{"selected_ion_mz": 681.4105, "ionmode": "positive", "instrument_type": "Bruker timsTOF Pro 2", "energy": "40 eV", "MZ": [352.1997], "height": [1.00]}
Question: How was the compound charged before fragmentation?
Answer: [2M+Na]+
Question: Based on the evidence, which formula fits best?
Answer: C19H27N3O2
Question: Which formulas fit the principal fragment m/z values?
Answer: 352.1997 C19H27N3NaO2+
